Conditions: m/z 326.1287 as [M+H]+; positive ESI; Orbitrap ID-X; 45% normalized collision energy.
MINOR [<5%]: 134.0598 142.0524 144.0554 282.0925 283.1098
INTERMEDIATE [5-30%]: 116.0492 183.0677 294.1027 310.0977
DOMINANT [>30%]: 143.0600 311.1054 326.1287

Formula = C21H15N3O
Smiles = c12ccc3ccccc3n1c(-c1c(OC)ccc3ccccc13)nn2
